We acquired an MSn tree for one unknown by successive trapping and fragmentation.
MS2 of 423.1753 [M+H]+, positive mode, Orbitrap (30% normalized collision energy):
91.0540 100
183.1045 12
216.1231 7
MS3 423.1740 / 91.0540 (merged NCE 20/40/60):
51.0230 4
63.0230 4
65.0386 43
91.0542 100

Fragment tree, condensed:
C24H27N2O3S+, minus C17H20N2O3S gives C7H7+
{"formula": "C24H26N2O3S", "smiles": "CCCCN(Cc1ccccc1)C(=O)c1ccc(S(=O)(=O)Nc2ccccc2)cc1"}
